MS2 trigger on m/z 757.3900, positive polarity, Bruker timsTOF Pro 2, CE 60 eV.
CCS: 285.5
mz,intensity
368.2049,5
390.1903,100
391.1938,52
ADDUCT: [2M+Na]+
FORMULA: C20H25N5O2
FRAGMENTS: 390.1903 C20H25N5NaO2+
